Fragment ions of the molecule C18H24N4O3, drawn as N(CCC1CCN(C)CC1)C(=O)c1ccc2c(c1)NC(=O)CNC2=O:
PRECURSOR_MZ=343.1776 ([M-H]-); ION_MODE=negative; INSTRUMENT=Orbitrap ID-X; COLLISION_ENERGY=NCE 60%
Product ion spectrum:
+++ (over 30%): m/z 41.9982, 53.9982, 81.9932, 92.0504, 175.0511, 260.1768
++ (5 to 30%): m/z 120.0453, 132.0452, 147.0565
+ (up to 5%): m/z 102.0347, 313.1685
